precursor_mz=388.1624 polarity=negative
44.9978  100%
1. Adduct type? [M+HCOO]-
2. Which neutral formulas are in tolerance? C13H26FNO8 (-0.1 ppm), C17H21N5O3 (-0.7 ppm), C12H22ClN9O (+1.8 ppm), C16H25NO7 (+3.2 ppm); 20 CHNOPSFCl formulas within 5 ppm
3. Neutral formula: C17H21N5O3
4. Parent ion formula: C18H22N5O5-
5. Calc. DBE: 10
6. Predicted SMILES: Cc1noc(C2CCN(C(=O)c3ccc(CNC(N)=O)cc3)CC2)n1
7. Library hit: ({4-[4-(3-methyl-1,2,4-oxadiazol-5-yl)piperidine-1-carbonyl]phenyl}methyl)urea
8. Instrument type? Orbitrap ID-X
9. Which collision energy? stepped or merged NCE 15/20/60
